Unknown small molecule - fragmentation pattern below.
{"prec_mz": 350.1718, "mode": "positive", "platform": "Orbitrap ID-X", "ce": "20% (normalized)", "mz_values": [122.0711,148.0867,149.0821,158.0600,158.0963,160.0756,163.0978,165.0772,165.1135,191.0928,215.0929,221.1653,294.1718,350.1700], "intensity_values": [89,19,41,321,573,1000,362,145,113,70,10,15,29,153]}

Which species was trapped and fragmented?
[M+H]+
What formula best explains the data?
C18H19N7O
Which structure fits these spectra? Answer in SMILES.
Cc1ccc(-n2cc(C(=O)N3CCN(c4ncccn4)CC3)nn2)cc1
